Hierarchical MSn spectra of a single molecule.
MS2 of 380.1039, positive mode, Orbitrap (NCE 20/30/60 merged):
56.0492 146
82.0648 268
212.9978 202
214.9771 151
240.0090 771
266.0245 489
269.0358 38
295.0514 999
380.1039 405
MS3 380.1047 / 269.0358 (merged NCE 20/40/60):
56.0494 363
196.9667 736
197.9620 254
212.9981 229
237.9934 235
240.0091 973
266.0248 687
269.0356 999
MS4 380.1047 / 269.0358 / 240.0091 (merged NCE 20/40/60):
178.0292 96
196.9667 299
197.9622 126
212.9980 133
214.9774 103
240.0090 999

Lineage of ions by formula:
C17H20Cl2N5O+, minus C6H9NO gives C11H11Cl2N4+, minus CH3N gives C10H8Cl2N3+
{"adduct": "[M+H]+", "formula": "C17H19Cl2N5O", "smiles": "O=C(CN1CCN(c2cnc3cc(Cl)c(Cl)cc3n2)CC1)NC1CC1"}
